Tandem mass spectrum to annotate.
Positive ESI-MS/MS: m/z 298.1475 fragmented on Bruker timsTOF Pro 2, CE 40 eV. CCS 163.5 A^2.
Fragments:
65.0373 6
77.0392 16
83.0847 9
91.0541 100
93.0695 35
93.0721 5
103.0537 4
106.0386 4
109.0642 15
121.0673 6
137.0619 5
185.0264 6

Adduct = [M+H]+
Neutral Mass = 297.1399
Fragments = 109.0642 C7H9O+; 93.0695 C7H9+; 91.0541 C7H7+; 83.0847 C6H11+; 77.0392 C6H5+
Formula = C15H23NO3S
Smiles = S(=O)(=O)(c1cc(C)ccc1OC)N(C)C1CCCCC1
